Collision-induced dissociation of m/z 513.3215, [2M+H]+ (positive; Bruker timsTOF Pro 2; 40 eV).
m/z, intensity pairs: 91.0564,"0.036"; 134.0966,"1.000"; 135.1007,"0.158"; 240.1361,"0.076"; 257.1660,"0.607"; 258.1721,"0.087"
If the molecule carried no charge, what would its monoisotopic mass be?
256.1576
Precursor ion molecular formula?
C32H41N4O2+
Annotated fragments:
257.1660 C16H21N2O+, 240.1361 C16H18NO+, 134.0966 C9H12N+
Peak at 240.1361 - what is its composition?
C16H18NO+
Formula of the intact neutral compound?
C16H20N2O
IHD?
8
Functional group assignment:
phenol, secondary amine, aniline nitrogen, benzene ring
Molecular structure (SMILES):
CN(C)c1cccc(CNCc2cccc(O)c2)c1
